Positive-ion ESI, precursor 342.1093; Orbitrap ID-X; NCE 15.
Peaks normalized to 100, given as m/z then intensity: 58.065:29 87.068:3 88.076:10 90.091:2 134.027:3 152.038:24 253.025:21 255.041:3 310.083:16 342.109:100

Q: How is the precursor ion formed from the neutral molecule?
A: [M+H]+
Q: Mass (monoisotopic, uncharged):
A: 341.1021
Q: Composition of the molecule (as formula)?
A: C12H18F3N3O3S
Q: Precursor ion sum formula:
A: C12H19F3N3O3S+
Q: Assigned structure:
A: CCNc1ncc(S(=O)(=O)N(C)CCOC)cc1C(F)(F)F
